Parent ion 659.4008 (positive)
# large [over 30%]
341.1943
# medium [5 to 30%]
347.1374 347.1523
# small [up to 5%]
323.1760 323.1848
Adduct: [2M+Na]+
Formula: C17H26N4O2
Fragments: 341.1943 C17H26N4NaO2+
Instrument: Bruker timsTOF Pro 2
Collision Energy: 40 eV
Ccs: 257.9
